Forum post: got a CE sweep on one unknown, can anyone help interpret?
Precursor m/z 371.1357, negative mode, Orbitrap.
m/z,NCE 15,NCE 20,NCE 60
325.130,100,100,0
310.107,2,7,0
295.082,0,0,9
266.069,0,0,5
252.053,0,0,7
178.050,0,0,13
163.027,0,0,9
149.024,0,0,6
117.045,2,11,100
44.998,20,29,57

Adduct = [M+HCOO]-
Formula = C17H18N4O3
Smiles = COc1cc(-c2nnn(-c3ccccc3)c2N)cc(OC)c1OC
